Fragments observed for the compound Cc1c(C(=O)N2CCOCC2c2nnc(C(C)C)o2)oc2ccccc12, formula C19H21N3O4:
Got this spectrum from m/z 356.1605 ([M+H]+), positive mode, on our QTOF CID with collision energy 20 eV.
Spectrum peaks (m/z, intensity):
strong (>30%): 159.0450 244.0974
medium (5-30%): 271.1083 356.1614
weak (<5%): 196.1086
Collision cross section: 187.1
